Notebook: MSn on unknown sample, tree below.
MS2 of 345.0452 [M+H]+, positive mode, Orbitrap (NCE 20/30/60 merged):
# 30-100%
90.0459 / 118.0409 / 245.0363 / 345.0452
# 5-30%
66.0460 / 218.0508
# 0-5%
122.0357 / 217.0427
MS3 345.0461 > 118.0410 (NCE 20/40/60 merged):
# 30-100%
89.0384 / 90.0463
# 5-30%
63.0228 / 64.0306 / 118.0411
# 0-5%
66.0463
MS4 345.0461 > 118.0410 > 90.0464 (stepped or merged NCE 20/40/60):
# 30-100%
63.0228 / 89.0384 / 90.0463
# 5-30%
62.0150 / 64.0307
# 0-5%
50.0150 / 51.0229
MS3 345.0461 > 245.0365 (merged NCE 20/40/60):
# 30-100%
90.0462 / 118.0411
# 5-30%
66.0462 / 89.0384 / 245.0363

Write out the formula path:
C17H14ClN2O2S+ -(C3H4N2S)-> C14H10ClO2+
formula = C17H13ClN2O2S
smiles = O=C(Nc1nccs1)c1ccc(COc2ccc(Cl)cc2)cc1
